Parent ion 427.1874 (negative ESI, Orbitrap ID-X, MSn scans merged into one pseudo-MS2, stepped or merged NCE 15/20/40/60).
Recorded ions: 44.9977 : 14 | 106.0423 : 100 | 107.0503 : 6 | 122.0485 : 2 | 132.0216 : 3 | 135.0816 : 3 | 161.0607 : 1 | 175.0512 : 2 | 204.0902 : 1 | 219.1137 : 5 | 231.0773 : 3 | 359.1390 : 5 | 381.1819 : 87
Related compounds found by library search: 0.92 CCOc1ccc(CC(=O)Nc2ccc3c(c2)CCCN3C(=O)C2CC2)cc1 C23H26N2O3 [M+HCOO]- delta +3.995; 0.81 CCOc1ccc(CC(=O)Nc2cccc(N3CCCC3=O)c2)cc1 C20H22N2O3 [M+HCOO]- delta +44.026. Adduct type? [M+HCOO]-. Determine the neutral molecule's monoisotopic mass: 382.1893. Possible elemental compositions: C22H26N2O4 (-0.2 ppm), C14H28ClFN6O3 (-0.9 ppm), C14H30N4O6S (+1.5 ppm), C17H35ClN2OS2 (+3.3 ppm), C23H22N6 (-3.7 ppm); 36 CHNOPSFCl formulas within 5 ppm. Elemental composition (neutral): C22H26N2O4. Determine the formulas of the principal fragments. 381.1819 C22H25N2O4-; 107.0503 C7H7O-; 106.0423 C7H6O-. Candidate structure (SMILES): CCOc1ccc(CC(=O)Nc2ccc(N3CCCCC3=O)c(OC)c2)cc1.
